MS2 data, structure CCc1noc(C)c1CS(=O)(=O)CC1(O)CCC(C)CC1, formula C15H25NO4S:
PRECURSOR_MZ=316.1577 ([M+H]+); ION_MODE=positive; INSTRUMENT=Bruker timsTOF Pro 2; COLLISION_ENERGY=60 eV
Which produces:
110.0606=1000 C6H8NO+
82.0653=412 C5H8N+
124.0762=225 C7H10NO+
67.0421=65 C4H5N+
80.0497=64 C5H6N+
96.0809=44 C6H10N+
96.0448=37 C5H6NO+
